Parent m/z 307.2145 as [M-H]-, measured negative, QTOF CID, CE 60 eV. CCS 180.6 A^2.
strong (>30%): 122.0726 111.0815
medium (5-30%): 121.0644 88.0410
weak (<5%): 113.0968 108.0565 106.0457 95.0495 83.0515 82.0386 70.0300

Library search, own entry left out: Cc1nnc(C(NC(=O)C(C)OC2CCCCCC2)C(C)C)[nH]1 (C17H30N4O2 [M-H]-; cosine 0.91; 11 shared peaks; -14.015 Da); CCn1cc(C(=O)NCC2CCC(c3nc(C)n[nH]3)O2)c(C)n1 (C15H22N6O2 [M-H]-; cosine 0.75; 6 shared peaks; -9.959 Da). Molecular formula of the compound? C16H28N4O2. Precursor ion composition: C16H27N4O2-. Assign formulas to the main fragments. 122.0726 C6H8N3-; 121.0644 C8H9O-; 111.0815 C7H11O-; 88.0410 C3H6NO2-; 83.0515 C5H7O-. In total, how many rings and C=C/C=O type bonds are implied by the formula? 5. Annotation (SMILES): CCC(NC(=O)C(C)OC1CCCCCC1)c1nc(C)n[nH]1.
